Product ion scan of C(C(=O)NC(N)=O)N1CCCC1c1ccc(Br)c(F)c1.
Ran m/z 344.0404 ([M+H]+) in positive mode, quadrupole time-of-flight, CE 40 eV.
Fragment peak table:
# m/z,INTENSITY
127.055,4
128.062,5
133.045,5
146.053,3
147.061,60
148.069,100
186.956,14
226.987,15
256.014,17
CCS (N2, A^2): 167.9
